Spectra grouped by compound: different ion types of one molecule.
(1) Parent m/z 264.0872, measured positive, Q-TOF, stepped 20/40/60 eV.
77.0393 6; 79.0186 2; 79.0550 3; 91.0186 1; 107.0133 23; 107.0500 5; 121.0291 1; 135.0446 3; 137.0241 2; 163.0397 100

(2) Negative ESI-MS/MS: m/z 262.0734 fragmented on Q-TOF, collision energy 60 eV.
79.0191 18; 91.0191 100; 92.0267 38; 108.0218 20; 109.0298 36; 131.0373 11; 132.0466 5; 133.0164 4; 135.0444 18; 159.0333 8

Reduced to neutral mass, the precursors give 263.0799 from 264.0872 as [M+H]+; 263.0807 from 262.0734 as [M-H]-.
formula: C13H13NO5
fragments: from the [M+H]+ precursor, 163.0397 C9H7O3+, 107.0500 C7H7O+, 107.0133 C6H3O2+, 77.0393 C6H5+
smiles: O=C(NC1(C(=O)O)CC1)c1cccc2c1OCCO2
